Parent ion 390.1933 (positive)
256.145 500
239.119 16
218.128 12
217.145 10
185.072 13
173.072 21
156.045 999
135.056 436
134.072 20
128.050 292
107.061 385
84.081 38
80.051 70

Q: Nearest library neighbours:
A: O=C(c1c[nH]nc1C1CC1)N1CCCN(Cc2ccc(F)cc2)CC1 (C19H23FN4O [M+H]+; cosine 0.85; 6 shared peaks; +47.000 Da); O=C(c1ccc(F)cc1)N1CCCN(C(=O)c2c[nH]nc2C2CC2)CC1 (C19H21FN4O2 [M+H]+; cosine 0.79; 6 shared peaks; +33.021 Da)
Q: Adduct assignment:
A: [M+H]+
Q: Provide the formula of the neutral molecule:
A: C22H23N5O2
Q: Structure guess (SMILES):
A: CC1C(NC(=O)C2CC2c2c[nH]cn2)CCN1C(=O)c1cncc2ccccc12
Q: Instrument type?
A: Bruker timsTOF Pro 2
Q: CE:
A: 40 eV
Q: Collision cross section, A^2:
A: 189.8
